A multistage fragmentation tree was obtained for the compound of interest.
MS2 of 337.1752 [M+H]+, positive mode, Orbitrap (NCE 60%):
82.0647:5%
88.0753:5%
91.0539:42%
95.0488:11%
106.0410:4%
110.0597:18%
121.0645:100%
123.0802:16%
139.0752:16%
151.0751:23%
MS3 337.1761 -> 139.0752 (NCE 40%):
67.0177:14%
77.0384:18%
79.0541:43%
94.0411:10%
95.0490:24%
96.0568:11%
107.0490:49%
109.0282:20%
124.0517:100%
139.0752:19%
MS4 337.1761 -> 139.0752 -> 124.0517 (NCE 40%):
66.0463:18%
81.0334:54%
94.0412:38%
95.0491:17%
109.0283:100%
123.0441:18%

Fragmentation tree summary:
C17H25N2O5+ -(C9H14N2O3)-> C8H11O2+ -(CH3)-> C7H8O2+
Q: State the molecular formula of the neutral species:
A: C17H24N2O5
Q: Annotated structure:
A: COCCN1CC(C(=O)NCc2cc(OC)ccc2OC)CC1=O
Q: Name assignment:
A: N-(2,5-DIMETHOXYBENZYL)-1-(2-METHOXYETHYL)-5-OXO-3-PYRROLIDINECARBOXAMIDE
